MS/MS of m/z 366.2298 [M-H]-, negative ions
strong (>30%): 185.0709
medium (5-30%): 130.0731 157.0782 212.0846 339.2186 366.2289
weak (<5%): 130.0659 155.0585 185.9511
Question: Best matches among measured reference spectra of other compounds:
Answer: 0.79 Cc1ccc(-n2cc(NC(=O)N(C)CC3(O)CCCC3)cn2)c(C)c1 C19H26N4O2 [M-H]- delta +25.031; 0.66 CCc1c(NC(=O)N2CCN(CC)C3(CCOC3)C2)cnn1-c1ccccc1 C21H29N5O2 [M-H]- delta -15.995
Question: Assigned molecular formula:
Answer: C21H29N5O
Question: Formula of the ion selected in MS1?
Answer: C21H28N5O-
Question: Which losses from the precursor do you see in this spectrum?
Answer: CHN (hydrogen cyanide) to 339.2186
Question: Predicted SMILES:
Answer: Cc1ccc(-n2cc(NC(=O)N3CCC(C4CCNC4)CC3)cn2)c(C)c1
Question: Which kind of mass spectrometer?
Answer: Bruker timsTOF Pro 2
Question: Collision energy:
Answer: 40 eV
Question: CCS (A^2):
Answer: 217.4
